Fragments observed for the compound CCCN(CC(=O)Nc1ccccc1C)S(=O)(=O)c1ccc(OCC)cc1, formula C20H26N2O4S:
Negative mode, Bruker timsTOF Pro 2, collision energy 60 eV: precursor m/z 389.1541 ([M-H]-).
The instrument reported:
strong (>30%): 92.0276 [C6H4O-] 108.0223 120.0455 [C7H6NO-] 121.0662 [C8H9O-] 155.9889 [C6H4O3S-] 184.0074
medium (5-30%): 77.9657 185.0283 [C8H9O3S-]
